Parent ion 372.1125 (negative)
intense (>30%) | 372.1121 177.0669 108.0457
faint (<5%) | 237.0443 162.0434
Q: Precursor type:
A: [M-H]-
Q: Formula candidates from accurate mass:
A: C19H20ClN3O3 (+1.2 ppm), C19H20ClF4N (-6.1 ppm), C15H26Cl2FNO4 (-6.7 ppm); 103 CHNOPSFCl formulas within 10 ppm
Q: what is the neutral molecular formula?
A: C19H20ClN3O3
Q: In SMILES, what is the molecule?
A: Cc1cc(O)nc(C(=O)N2CCCN(C(=O)c3ccc(Cl)cc3)CC2)c1
Q: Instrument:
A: Bruker timsTOF Pro 2
Q: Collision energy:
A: 20/40/60 eV combined
Q: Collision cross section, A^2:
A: 189.0
